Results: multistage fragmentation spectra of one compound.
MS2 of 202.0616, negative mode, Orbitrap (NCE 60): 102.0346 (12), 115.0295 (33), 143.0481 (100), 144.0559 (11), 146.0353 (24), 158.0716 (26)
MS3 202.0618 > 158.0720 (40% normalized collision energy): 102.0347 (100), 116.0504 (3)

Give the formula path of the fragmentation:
C10H8N3O2- -(CO2)-> C9H8N3-
Which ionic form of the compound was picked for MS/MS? [M-H]-
Neutral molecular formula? C10H9N3O2
Which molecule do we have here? 4-(1-methyl-1H-1,2,4-triazol-5-yl)benzoic acid
Elucidated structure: Cn1ncnc1-c1ccc(C(=O)O)cc1
